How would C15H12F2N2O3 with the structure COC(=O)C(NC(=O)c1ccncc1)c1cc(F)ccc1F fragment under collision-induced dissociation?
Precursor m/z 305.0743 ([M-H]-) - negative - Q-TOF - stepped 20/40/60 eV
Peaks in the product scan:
+++ [over 30%]: 209.052 229.058 273.049
++ [5 to 30%]: 117.046 189.044 274.067
+ [up to 5%]: 225.041 253.040 270.044
